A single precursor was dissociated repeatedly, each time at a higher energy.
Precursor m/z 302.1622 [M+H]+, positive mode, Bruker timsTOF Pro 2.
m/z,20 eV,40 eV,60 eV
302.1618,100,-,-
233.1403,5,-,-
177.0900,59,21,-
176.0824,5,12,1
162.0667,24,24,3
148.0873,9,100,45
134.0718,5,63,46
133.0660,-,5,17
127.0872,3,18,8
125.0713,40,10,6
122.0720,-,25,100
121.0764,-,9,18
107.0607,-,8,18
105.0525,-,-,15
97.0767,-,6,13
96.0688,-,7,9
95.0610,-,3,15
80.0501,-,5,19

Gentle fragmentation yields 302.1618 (C15H20N5O2+) as the main ion, while stronger fragmentation makes 122.0720 (C6H8N3+) the main ion.
{"fragments": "176.0824 C9H10N3O+, 162.0667 C8H8N3O+, 148.0873 C8H10N3+, 134.0718 C7H8N3+, 127.0872 C6H11N2O+, 125.0713 C6H9N2O+, 122.0720 C6H8N3+, 121.0764 C7H9N2+", "formula": "C15H19N5O2", "smiles": "Cc1nn(C)c(C)c1OCc1cc(-c2cnn(C)c2C)no1"}
